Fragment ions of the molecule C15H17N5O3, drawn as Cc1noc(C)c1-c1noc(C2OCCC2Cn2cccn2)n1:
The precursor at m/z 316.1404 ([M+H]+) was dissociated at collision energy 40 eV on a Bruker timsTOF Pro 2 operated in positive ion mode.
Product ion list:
|Ion m/z|int|
|:-:|:-:|
|83.050|100|
|107.061|4|
|108.069|2|
|121.077|7|
|150.067|9|
|151.087|2|
|164.046|2|
